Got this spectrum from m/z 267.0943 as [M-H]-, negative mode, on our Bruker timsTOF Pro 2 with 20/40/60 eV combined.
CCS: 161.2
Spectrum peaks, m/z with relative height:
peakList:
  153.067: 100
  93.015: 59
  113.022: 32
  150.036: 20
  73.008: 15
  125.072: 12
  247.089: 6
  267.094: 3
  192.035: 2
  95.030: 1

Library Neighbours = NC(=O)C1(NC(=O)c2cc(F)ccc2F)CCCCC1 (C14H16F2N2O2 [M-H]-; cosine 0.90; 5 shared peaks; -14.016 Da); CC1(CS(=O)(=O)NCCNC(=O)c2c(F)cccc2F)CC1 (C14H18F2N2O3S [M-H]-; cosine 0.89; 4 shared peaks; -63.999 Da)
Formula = C13H14F2N2O2
Fragments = 153.067 C7H9N2O2-, 113.022 C6H3F2-, 93.015 C6H2F-
Smiles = O=C(CNC(=O)c1ccc(F)cc1F)NCC1CC1
